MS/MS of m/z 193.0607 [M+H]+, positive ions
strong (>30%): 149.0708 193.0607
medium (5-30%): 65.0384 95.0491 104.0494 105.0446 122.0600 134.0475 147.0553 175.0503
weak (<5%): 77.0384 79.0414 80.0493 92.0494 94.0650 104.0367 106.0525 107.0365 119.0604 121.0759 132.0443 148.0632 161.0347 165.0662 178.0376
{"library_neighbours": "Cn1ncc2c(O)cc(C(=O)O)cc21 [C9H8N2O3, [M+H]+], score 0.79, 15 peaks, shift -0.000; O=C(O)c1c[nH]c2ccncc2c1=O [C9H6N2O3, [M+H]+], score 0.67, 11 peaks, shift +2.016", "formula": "C9H8N2O3", "fragments": "175.0503 C9H7N2O2+; 149.0708 C8H9N2O+; 147.0553 C8H7N2O+; 134.0475 C7H6N2O+; 105.0446 C6H5N2+", "rdbe": "7", "smiles": "Cn1ncc2cc(C(=O)O)cc(O)c21", "instrument": "Orbitrap ID-X", "collision_energy": "merged NCE 20/30/45/60"}
